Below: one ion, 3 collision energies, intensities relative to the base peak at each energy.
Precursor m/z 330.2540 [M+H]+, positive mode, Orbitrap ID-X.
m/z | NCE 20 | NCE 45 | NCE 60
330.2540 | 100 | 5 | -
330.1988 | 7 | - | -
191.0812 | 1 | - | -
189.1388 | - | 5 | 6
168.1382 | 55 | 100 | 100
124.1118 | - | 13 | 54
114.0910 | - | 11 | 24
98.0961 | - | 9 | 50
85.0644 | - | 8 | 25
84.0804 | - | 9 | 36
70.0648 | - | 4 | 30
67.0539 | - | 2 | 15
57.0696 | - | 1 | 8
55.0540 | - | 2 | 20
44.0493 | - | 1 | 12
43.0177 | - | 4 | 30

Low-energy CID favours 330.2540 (C20H32N3O+), whereas high-energy CID favours 168.1382 (C10H18NO+).
- Which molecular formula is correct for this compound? C20H31N3O
- Molecular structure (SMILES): c1ccc(N2CCN(C3CCN(CC4CCCO4)CC3)CC2)cc1
